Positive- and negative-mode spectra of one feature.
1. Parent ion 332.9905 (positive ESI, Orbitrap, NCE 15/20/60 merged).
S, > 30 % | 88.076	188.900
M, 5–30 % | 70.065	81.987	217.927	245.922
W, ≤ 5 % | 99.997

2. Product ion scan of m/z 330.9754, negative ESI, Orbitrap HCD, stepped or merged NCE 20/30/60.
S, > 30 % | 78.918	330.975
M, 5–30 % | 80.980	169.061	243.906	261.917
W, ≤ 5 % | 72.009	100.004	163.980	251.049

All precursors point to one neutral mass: 331.9832 from 332.9905 as [M+H]+, 331.9827 from 330.9754 as [M-H]-.
Question: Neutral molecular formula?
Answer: C11H13BrN2O3S
Question: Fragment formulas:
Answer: from the [M-H]- precursor, 243.906 C7H3BrNO2S-; 169.061 C7H9N2O3-; 163.980 C7H2NO2S-; 80.980 C4HS-; 78.918 Br-
Question: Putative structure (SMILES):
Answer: C1COCCN1C(=O)CNC(=O)c1csc(Br)c1
